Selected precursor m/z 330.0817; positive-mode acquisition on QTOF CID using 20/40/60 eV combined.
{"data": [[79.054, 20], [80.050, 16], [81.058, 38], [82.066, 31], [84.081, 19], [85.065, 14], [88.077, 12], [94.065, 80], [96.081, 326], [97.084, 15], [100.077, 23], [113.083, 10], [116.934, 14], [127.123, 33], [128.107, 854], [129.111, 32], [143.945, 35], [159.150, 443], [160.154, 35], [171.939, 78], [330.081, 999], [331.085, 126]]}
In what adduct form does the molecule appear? [M+H]+
If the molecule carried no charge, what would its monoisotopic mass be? 329.0739
Annotate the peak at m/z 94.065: C6H8N+
Neutral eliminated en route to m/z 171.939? C8H18N2O
Molecular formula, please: C13H20BrN3O2
Total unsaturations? 5
2D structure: C1(OC)CC(CN(C)C(=O)c2cc(Br)c[nH]2)N(C)C1
